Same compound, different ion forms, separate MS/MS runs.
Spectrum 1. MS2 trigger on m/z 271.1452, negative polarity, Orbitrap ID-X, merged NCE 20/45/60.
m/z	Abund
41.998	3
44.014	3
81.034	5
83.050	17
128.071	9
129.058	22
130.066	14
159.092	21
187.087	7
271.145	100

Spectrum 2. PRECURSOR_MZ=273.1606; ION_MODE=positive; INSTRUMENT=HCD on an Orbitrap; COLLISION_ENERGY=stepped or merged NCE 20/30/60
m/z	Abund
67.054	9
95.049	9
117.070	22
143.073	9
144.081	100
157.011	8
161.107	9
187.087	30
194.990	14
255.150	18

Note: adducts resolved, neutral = 272.1525 from 271.1452 as [M-H]-, 272.1533 from 273.1606 as [M+H]+.
Q: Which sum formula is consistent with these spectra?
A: C16H20N2O2
Q: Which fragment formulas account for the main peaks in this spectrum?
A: from the [M+H]+ precursor, 255.150 C16H19N2O+; 187.087 C11H11N2O+; 144.081 C10H10N+; 143.073 C10H9N+; 95.049 C6H7O+
Q: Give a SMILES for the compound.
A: O=C(NCCc1ccc2[nH]ccc2c1)C1(O)CCCC1
